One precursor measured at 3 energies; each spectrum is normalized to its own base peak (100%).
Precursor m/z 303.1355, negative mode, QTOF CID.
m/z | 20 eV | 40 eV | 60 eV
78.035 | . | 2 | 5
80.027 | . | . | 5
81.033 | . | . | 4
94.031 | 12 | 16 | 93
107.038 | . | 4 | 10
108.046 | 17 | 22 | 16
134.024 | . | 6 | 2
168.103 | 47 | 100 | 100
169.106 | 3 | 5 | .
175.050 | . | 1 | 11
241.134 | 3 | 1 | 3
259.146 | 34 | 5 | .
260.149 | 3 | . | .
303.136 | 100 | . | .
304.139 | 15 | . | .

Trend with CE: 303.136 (C16H19N2O4-) dominant early, 168.103 (C9H14NO2-) dominant late.
Adduct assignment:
[M-H]-
Determine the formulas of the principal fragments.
259.146 C15H19N2O2-, 175.050 C9H7N2O2-, 168.103 C9H14NO2-, 108.046 C6H6NO-, 107.038 C6H5NO-, 94.031 C5H4NO-
What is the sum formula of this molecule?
C16H20N2O4
SMILES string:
O=C(O)C1CC2CCCCC2N1C(=O)Cn1ccccc1=O
Can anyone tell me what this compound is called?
1-[2-(2-oxo-1,2-dihydropyridin-1-yl)acetyl]-octahydro-1H-indole-2-carboxylic acid
